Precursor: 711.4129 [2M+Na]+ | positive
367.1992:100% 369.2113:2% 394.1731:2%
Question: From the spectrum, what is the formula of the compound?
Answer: C20H28N2O3
Question: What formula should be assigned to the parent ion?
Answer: C40H56N4NaO6+
Question: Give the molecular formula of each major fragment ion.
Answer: 367.1992 C20H28N2NaO3+
Question: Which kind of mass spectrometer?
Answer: Bruker timsTOF Pro 2
Question: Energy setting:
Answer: 60 eV
Question: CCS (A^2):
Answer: 256.8
